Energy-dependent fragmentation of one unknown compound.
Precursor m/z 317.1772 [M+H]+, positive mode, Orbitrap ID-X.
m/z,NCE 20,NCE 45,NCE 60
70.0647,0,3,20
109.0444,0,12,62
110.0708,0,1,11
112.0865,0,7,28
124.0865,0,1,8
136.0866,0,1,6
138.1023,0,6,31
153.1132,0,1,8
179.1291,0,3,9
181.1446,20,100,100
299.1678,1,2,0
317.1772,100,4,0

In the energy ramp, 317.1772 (C17H22FN4O+) starts as the base peak and 181.1446 (C9H17N4+) ends as it.
Major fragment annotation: 181.1446 C9H17N4+; 138.1023 C7H12N3+; 112.0865 C5H10N3+; 110.0708 C5H8N3+; 109.0444 C7H6F+; 70.0647 C4H8N+. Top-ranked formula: C17H21FN4O. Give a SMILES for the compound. CCn1ccnc1N1CCN(C(=O)Cc2ccc(F)cc2)CC1.
